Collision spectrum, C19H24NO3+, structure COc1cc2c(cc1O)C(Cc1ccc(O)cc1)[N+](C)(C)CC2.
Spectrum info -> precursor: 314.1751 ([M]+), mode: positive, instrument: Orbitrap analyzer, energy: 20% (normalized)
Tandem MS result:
mz | intensity | assignment
58.0648 | 181 | C3H8N+
107.0489 | 21 | C7H7O+
269.1173 | 90 | C17H17O3+
271.1331 | 57 | C17H19O3+
314.1752 | 999 | C19H24NO3+
